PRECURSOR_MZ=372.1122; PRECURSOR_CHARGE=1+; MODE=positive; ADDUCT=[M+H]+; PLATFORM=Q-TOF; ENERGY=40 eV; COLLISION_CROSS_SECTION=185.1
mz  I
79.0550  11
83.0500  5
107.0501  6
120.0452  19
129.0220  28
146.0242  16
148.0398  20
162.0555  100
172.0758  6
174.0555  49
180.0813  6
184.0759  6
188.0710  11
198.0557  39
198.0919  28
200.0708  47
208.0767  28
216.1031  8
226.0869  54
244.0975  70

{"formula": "C19H18ClN3O3", "smiles": "O=C(Nc1ccc(Cl)cn1)c1ccccc1NC(=O)C1CC2CCC1O2"}
